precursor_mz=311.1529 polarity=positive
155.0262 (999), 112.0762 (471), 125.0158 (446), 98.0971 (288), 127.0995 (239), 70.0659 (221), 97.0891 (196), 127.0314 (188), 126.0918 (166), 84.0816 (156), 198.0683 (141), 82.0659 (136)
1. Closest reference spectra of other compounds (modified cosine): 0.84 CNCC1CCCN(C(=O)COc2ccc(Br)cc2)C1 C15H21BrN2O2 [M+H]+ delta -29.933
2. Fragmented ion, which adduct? [M+H]+
3. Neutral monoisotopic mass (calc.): 310.1448
4. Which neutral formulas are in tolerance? C13H26O6S (+2.0 ppm), C14H22N4O2S (-2.3 ppm), C16H23ClN2O2 (+2.6 ppm), C9H19F5N4O2 (+9.0 ppm); 30 CHNOPSFCl formulas within 10 ppm
5. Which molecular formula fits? C16H23ClN2O2
6. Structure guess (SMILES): CNCC1CCCN(C(=O)COc2cccc(Cl)c2C)C1
7. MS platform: Bruker timsTOF Pro 2
8. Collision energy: 40 eV
9. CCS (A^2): 170.1
